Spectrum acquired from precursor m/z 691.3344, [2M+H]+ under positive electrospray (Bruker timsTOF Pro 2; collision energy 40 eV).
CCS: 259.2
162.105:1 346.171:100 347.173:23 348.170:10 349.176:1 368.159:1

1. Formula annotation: C17H23N5OS
2. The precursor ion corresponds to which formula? C34H47N10O2S2+
3. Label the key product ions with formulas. 346.171 C17H24N5OS+
4. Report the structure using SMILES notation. CC(C)(C)c1nc(C(=O)NCc2nnc(C3CC3)n2C2CC2)cs1
5. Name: 2-tert-butyl-N-[(4,5-dicyclopropyl-4H-1,2,4-triazol-3-yl)methyl]-1,3-thiazole-4-carboxamide
